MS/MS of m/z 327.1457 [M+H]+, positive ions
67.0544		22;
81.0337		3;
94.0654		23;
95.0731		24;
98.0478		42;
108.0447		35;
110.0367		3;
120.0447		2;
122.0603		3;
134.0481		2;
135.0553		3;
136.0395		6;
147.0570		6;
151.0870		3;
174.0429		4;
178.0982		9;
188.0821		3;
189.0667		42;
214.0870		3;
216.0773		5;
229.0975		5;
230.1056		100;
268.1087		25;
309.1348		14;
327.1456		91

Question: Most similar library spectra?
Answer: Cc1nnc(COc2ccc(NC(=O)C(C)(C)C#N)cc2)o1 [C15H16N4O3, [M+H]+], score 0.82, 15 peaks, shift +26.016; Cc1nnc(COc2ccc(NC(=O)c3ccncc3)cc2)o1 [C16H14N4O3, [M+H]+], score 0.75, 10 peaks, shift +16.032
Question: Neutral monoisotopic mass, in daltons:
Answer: 326.1379
Question: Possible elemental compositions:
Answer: C17H18N4O3 (+1.6 ppm), C13H26O7S (-4.6 ppm), C13H24ClFN2O4 (-7.5 ppm), C13H14N10O (+9.9 ppm); 46 CHNOPSFCl formulas within 10 ppm
Question: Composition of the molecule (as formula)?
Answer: C17H18N4O3
Question: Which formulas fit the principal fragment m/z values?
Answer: 268.1087 C15H14N3O2+; 230.1056 C13H14N2O2+; 189.0667 C10H9N2O2+; 108.0447 C6H6NO+; 98.0478 C4H6N2O+
Question: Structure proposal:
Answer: Cc1nnc(COc2ccc(NC(=O)C3(C#N)CCCC3)cc2)o1
Question: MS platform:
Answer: Bruker timsTOF Pro 2
Question: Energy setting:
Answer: stepped 20/40/60 eV
Question: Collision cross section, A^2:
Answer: 174.5
